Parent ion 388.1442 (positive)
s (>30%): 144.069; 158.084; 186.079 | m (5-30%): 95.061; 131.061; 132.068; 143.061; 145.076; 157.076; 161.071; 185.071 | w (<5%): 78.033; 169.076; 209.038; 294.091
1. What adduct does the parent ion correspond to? [M+H]+
2. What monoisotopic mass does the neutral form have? 387.1365
3. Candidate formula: C18H21N5O3S
4. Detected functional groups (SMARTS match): amide, sulfonamide, benzene ring, pyridine, imidazole
5. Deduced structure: O=S(=O)(c1ccc2c(c1)nc(CCC(=O)Nc1cccnc1)n2C)N(C)C
6. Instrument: Bruker timsTOF Pro 2
7. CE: 60 eV
8. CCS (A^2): 179.1
